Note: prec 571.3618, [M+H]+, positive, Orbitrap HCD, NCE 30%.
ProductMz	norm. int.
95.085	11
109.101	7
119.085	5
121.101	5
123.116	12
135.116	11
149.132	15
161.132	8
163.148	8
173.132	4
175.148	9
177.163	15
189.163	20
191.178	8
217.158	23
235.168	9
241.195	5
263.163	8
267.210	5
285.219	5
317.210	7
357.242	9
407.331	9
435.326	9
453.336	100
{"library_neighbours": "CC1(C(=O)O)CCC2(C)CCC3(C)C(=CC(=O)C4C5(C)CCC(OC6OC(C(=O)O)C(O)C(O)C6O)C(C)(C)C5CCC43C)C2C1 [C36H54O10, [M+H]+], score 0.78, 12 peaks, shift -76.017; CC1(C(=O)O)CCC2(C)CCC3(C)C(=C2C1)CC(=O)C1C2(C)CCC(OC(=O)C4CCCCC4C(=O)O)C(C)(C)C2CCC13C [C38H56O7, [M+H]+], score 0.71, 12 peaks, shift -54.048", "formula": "C34H50O7", "fragments": "453.336 C30H45O3+, 217.158 C15H21O+, 189.163 C14H21+, 177.163 C13H21+, 149.132 C11H17+, 135.116 C10H15+, 123.116 C9H15+, 95.085 C7H11+", "class": "Triterpenoids", "name": "carbenoxolone", "smiles": "O=C(O)C1(C)CCC2(C)CCC3(C)C(=CC(=O)C4C5(C)CCC(OC(=O)CCC(=O)O)C(C)(C)C5CCC43C)C2C1"}
